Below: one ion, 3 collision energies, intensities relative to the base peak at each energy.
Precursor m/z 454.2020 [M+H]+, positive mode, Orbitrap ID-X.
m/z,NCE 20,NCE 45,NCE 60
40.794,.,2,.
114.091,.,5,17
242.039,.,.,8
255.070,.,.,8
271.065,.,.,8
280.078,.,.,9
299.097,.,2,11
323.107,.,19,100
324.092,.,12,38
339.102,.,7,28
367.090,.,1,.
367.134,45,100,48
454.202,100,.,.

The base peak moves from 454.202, C22H28N7O2S+, at the lowest energy to 323.107, C16H15N6S+, at the highest.
Annotate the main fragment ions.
367.134 C18H19N6OS+, 339.102 C16H15N6OS+, 324.092 C16H14N5OS+, 323.107 C16H15N6S+, 299.097 C15H15N4OS+, 114.091 C6H12NO+
Formula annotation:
C22H27N7O2S
What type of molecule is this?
Organoheterocyclic compounds > Thiophenes > 2,3,5-trisubstituted thiophenes
Resolved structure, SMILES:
C(CN1C(=O)c2cc(-c3ccnc(Nc4ccnn4C)n3)sc2C1(C)C)N1CCOCC1
